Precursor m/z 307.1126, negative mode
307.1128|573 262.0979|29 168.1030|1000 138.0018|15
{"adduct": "[M-H]-", "neutral_mass": "308.1195", "formula": "C15H20N2O3S", "smiles": "O=C(O)C1CC2CCCCC2N1C(=O)CCc1cscn1", "instrument": "Bruker timsTOF Pro 2", "collision_energy": "20 eV", "ccs": "173.0"}
